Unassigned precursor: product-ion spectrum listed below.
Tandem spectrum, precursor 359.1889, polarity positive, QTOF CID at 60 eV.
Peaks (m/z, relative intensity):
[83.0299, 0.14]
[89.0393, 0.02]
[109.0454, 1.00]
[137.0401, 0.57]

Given [M+H]+, one obtains M = 359.1889 - 1.0073 = 358.1816 Da.
58 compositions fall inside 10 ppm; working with C19H23FN4O2 (+3.1 ppm; RDBE 10).
Fragments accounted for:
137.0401 C8H6FO+, loss of C11H18N4O
109.0454 C7H6F+, loss of C12H18N4O2; fluorobenzyl
Match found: C19H23FN4O2 / CCOc1ccnc(N2CCCN(C(=O)c3ccc(F)cc3C)CC2)n1
